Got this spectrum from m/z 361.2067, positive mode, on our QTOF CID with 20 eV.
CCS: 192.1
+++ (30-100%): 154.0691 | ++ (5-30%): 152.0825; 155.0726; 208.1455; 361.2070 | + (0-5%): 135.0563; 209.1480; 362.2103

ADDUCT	[M+H]+
NEUTRAL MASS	360.1984
FORMULA	C19H28N4OS
PRECURSOR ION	C19H29N4OS+
RDBE	8
GROUPS	amide; pyrazole; thiazole
SMILES	CC(CC)(NC(=O)c1cc(C2CC2)n(C(C)(C)C)n1)c1nc(C)cs1
